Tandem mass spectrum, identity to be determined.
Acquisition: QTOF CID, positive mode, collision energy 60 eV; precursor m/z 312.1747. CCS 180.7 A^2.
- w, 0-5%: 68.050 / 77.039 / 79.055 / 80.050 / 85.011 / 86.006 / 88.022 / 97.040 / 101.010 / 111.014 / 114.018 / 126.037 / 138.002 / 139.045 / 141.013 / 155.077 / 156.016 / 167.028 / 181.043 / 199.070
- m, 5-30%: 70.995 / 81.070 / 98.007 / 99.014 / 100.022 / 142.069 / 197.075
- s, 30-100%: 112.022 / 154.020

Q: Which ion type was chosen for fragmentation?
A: [M+H]+
Q: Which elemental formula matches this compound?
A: C15H25N3O2S
Q: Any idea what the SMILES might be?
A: CC(C)Cc1ncc(CNC(=O)NCC2CCC(O)C2)s1
